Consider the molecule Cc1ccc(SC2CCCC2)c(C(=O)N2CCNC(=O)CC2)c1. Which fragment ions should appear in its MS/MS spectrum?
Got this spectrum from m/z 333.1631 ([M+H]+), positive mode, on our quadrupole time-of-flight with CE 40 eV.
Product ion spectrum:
{"mz_array": [151.0219, 163.0582, 168.0943, 171.0277, 175.0583, 186.0506, 199.0576, 201.0736],
 "intensity_array": [47, 18, 25, 11, 23, 48, 9, 100],
 "label": ["C8H7OS+", "C10H11S+", "", "C11H7S+", "C11H11S+", "C12H10S+", "C13H11S+", "C13H13S+"]}
CCS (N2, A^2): 179.3
